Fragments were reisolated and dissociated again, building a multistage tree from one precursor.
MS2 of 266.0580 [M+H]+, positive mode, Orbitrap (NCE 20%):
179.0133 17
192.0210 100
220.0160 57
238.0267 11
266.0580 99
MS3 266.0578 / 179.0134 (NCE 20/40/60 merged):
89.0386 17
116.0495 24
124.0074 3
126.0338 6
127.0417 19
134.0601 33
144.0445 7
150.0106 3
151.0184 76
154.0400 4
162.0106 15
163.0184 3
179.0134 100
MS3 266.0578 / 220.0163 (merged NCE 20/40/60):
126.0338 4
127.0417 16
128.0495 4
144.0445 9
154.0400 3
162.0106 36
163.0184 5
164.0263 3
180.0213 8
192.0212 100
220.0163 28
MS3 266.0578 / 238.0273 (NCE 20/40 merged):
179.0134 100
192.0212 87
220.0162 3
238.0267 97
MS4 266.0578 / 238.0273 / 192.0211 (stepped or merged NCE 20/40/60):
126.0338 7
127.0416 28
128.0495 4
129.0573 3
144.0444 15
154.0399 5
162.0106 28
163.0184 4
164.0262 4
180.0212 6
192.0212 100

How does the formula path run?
C13H13ClNO3+, minus C2H6O gives C11H7ClNO2+
C13H13ClNO3+, minus C2H4 gives C11H9ClNO3+, minus CH2O2 gives C10H7ClNO+
{"formula": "C13H12ClNO3", "smiles": "c1cc(Cl)c2cccnc2c1OCC(=O)OCC"}
